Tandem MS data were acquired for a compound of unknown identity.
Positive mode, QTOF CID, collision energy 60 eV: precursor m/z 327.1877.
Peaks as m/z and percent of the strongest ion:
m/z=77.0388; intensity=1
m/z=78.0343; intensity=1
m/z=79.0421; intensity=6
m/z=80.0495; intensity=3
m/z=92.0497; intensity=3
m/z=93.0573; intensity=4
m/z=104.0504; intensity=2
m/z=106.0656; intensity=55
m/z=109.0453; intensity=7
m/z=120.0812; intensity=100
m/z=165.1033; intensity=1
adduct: [M+H]+
neutral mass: 326.1794
precursor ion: C20H24FN2O+
fragments: 120.0812 C8H10N+; 109.0453 C7H6F+; 106.0656 C7H8N+
diagnostic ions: 109.0453 = fluorobenzyl
formula: C20H23FN2O
rdbe: 10
groups: amide; benzene ring; pyridine; aryl fluoride
smiles: CC(C)(C(=O)NCC1(Cc2ccc(F)cc2)CC1)c1cccnc1
